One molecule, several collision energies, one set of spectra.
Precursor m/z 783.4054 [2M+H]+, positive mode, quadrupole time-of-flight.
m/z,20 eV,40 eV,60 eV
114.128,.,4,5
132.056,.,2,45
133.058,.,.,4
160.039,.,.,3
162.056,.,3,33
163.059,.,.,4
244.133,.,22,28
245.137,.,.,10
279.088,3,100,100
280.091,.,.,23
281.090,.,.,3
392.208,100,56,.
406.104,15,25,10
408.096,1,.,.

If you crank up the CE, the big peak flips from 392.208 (C22H26N5O2+) to 279.088 (C15H11N4O2+).
Key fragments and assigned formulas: 392.208 C22H26N5O2+, 279.088 C15H11N4O2+, 244.133 C15H18NO2+, 162.056 C9H8NO2+, 132.056 C7H6N3+. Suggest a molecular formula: C22H25N5O2. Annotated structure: CN(C(=O)c1ccccc1C(=O)NCc1nnc2ccccn12)C1CCCCC1.
